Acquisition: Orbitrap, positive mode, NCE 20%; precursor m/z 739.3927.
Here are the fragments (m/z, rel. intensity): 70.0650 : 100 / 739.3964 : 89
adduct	[M+H]+
formula	C40H50N8O6
fragments	70.0650 C4H8N+
smiles	COC(=O)NC(C(=O)N1CCCC1c1ncc(-c2ccc(-c3ccc(-c4cnc(C5CCCN5C(=O)C(NC(=O)OC)C(C)C)[nH]4)cc3)cc2)[nH]1)C(C)C
name	Daclatasvir
